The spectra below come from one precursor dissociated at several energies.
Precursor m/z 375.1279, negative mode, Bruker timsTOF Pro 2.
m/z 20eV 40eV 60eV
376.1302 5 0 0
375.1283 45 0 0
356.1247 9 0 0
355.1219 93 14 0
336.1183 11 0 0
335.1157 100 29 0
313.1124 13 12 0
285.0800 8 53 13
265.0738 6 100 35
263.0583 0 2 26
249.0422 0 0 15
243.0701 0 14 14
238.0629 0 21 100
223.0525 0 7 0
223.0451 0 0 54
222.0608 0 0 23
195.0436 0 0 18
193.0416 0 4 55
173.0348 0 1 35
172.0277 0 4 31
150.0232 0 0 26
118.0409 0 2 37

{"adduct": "[M-H]-", "formula": "C18H18F2N4O3", "smiles": "CC(=O)Nc1cc(NC(=O)c2ccnc(NC(=O)C(C)C)c2)c(F)cc1F"}
